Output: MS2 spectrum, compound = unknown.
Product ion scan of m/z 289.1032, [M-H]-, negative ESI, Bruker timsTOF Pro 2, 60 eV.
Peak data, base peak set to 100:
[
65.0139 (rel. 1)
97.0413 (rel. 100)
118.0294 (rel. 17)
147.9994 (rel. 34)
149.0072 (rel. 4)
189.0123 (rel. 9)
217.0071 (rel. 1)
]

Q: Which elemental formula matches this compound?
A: C15H18N2O2S
Q: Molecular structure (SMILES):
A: C(CC)Oc1ccc(-c2csc(NC(=O)CC)n2)cc1
Q: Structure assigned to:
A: N-[4-(4-propoxyphenyl)-1,3-thiazol-2-yl]propanamide
